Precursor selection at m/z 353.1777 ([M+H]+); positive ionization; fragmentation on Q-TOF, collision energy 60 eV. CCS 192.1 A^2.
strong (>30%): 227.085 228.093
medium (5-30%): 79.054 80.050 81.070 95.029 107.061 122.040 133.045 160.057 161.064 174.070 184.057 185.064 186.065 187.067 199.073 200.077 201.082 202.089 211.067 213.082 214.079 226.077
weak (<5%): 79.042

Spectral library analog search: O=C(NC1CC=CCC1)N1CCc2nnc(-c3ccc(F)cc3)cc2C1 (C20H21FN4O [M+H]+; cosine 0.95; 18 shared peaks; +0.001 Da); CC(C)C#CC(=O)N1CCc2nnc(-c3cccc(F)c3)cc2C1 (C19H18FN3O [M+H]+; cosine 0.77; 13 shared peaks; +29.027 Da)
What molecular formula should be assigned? C20H21FN4O
Candidate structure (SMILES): O=C(NC1CC=CCC1)N1CCc2nnc(-c3cccc(F)c3)cc2C1
Compound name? N-(cyclohex-3-en-1-yl)-3-(3-fluorophenyl)-5H,6H,7H,8H-pyrido[4,3-c]pyridazine-6-carboxamide
